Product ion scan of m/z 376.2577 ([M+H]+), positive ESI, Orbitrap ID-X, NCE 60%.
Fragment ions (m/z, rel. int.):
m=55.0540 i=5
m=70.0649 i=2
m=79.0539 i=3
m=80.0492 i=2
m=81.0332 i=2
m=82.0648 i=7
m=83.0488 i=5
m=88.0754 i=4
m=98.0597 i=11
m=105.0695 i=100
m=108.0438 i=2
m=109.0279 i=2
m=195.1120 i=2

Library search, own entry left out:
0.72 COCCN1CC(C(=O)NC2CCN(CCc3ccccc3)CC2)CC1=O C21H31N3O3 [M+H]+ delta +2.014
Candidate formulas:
C19H32F3N3O (+1.8 ppm), C15H34N7O2P (-2.0 ppm), C16H34ClN7O (-2.4 ppm), C21H33N3O3 (-4.7 ppm); 12 CHNOPSFCl formulas within 5 ppm
Identify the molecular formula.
C21H33N3O3
Write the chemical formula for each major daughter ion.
105.0695 C8H9+; 98.0597 C5H8NO+; 82.0648 C5H8N+
Annotated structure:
CCOC1CC(CNC(=O)N(C)Cc2cccc(C)c2)(N2CCOCC2)C1
